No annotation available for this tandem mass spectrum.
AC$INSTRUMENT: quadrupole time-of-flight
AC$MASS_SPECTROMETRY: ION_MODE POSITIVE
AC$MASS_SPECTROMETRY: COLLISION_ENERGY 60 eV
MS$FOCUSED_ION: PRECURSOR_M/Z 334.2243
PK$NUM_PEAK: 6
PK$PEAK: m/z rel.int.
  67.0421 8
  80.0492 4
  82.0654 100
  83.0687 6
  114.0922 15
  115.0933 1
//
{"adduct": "[M+H]+", "formula": "C17H27N5O2", "smiles": "COC1CC(C(=O)N2CCC(N(C)c3cccnn3)CC2)N(C)C1", "name": "N-{1-[(2S,4S)-4-methoxy-1-methylpyrrolidine-2-carbonyl]piperidin-4-yl}-N-methylpyridazin-3-amine"}
